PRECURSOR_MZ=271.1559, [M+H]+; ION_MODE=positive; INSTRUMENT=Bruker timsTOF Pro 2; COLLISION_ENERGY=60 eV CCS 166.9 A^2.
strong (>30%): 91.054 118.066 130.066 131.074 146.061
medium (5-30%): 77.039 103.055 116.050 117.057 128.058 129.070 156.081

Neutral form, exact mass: 270.1481. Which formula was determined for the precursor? C15H19N4O+. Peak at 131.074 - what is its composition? C9H9N+. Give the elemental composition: C15H18N4O. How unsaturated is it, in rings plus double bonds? 9. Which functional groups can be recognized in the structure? amide; benzene ring. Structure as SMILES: Cc1cccc2c1N(C(=O)CCn1cncn1)CCC2.
